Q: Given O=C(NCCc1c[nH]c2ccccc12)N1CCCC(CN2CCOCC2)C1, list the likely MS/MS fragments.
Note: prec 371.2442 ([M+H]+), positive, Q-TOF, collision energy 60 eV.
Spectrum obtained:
strong (>30%): 100.0762 144.0811
medium (5-30%): 98.0971
weak (<5%): 70.0659 72.0815 96.0813 117.0704 124.0760 127.0548 143.0734 211.1449
